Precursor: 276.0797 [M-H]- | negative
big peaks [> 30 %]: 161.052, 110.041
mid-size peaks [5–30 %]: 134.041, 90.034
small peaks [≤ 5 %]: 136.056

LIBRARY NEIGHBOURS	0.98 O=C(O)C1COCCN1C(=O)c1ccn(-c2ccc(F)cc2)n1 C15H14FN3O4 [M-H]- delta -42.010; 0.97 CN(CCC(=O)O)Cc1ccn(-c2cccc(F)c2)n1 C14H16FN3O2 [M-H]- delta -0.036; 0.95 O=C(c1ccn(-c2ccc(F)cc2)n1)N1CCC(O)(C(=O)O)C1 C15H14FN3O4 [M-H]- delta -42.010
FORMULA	C13H12FN3O3
SMILES	CC(NC(=O)c1ccn(-c2cccc(F)c2)n1)C(=O)O
NAME	(2S)-2-{[1-(3-fluorophenyl)-1H-pyrazol-3-yl]formamido}propanoic acid
INSTRUMENT	Bruker timsTOF Pro 2
COLLISION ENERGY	40 eV
CCS	226.9
